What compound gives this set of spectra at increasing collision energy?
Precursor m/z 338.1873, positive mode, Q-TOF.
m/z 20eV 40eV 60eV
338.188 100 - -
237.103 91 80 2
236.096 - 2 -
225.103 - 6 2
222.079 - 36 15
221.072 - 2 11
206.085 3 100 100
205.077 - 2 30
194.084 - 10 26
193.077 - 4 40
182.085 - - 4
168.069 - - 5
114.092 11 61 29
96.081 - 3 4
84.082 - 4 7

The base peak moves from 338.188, C20H24N3O2+, at the lowest energy to 206.085, C14H10N2+, at the highest.
ADDUCT: [M+H]+
FRAGMENTS: 237.103 C15H13N2O+, 222.079 C14H10N2O+, 221.072 C14H9N2O+, 206.085 C14H10N2+, 205.077 C14H9N2+, 194.084 C13H10N2+, 193.077 C13H9N2+, 114.092 C6H12NO+
FORMULA: C20H23N3O2
SMILES: COc1ccc(-n2c(CN3CCOC(C)C3)nc3ccccc32)cc1
NAME: 1-(4-methoxyphenyl)-2-[(2-methylmorpholin-4-yl)methyl]-1H-1,3-benzodiazole
